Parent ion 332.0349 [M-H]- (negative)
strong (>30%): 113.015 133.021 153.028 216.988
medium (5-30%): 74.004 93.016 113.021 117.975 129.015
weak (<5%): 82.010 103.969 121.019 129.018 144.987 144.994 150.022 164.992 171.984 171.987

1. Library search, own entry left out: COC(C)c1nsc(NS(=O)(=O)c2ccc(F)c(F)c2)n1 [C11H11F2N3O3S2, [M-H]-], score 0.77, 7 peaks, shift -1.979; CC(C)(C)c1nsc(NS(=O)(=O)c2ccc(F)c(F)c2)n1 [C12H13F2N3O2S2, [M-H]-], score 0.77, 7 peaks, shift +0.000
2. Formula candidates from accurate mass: C12H13F2N3O2S2 (+1.4 ppm), C9H9ClF5N5O (+1.8 ppm), C7H14ClF2N7S2 (+3.9 ppm); 94 CHNOPSFCl formulas within 10 ppm
3. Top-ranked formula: C12H13F2N3O2S2
4. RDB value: 7
5. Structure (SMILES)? S(=O)(=O)(Nc1nnc(C(C)(C)C)s1)c1c(F)cccc1F
6. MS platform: Bruker timsTOF Pro 2
7. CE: 60 eV
8. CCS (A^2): 171.1
